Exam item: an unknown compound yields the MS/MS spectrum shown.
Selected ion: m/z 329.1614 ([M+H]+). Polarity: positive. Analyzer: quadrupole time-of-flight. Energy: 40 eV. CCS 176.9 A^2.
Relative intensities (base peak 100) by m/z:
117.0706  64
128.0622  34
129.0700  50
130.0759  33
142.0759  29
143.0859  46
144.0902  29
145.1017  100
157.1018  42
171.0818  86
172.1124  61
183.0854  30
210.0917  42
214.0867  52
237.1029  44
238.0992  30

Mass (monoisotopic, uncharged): 328.1535
Deduce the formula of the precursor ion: C17H21N4O3+
Can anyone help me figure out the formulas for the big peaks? 171.0818 C12H11O+, 145.1017 C11H13+, 117.0706 C9H9+
Give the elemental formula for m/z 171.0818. C12H11O+
Name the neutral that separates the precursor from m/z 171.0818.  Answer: C5H10N4O2
What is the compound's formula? C17H20N4O3
Rings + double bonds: 10
What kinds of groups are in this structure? carboxylic acid, amide, benzene ring
Compound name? 8-{[(1-ethyl-1H-1,2,3-triazol-5-yl)formamido]methyl}-5,6,7,8-tetrahydronaphthalene-2-carboxylic acid
Structure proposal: CCn1nncc1C(=O)NCC1CCCc2ccc(C(=O)O)cc21
